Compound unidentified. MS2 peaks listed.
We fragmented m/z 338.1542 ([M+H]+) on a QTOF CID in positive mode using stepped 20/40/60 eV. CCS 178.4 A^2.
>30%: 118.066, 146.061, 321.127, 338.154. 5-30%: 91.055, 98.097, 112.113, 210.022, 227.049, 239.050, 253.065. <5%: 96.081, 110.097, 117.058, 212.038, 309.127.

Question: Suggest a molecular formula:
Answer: C16H23N3O3S
Question: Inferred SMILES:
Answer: NCC1C(C)CCCN1S(=O)(=O)c1ccc2c(c1)C(=O)NCC2
